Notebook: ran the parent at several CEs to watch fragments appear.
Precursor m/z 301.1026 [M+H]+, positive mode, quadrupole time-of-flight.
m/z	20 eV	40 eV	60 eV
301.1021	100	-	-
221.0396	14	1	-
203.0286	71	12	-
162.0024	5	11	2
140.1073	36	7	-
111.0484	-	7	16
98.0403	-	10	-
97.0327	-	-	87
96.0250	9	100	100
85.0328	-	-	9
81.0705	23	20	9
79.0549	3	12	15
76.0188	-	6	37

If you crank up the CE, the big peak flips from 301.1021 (C13H18FN2O3S+) to 96.0250 (C5H3FN+).
Q: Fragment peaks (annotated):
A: 221.0396 C7H10FN2O3S+, 203.0286 C7H8FN2O2S+, 162.0024 C5H5FNO2S+, 140.1073 C8H14NO+, 96.0250 C5H3FN+, 81.0705 C6H9+
Q: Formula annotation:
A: C13H17FN2O3S
Q: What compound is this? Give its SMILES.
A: O=S(=O)(c1cncc(F)c1)N1CCOCC12CCCC2
